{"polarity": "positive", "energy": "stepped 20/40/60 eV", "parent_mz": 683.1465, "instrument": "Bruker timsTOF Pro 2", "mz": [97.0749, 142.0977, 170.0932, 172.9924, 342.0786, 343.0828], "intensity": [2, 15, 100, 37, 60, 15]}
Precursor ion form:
[2M+H]+
Uncharged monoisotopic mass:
341.0698
What's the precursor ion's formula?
C30H35Cl4N6O4+
Determine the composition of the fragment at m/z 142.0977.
C6H12N3O+
Formula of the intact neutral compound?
C15H17Cl2N3O2
Structure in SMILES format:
CC(c1ccc(Cl)c(Cl)c1)N1CCN2C(=O)C(=O)NCC2C1
